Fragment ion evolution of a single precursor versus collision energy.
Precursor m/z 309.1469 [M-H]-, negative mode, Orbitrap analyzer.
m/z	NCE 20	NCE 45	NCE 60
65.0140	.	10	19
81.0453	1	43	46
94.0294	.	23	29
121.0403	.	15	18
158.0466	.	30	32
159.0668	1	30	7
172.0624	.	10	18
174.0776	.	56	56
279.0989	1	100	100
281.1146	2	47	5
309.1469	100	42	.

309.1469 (C16H17N6O-) rules the low-energy spectrum, and 279.0989 (C14H11N6O-) rules the high-energy one.
fragments: 281.1146 C14H13N6O-, 279.0989 C14H11N6O-, 174.0776 C8H8N5-, 172.0624 C8H6N5-, 159.0668 C8H7N4-, 158.0466 C7H4N5-, 121.0403 C6H5N2O-, 94.0294 C5H4NO-
formula: C16H18N6O
smiles: CCOc1ccc(CNc2cc(-n3ccnc3C)ncn2)cn1
